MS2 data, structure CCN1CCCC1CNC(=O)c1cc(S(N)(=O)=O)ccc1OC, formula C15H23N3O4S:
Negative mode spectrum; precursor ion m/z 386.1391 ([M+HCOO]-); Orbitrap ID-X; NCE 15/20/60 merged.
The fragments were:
44.998: 4
61.970: 4 NOS-
79.981: 31 H2NO2S-
92.050: 3 C6H6N-
156.012: 58 C6H6NO2S-
186.022: 2 C7H8NO3S-
261.148: 2
340.132: 100 C15H22N3O4S-
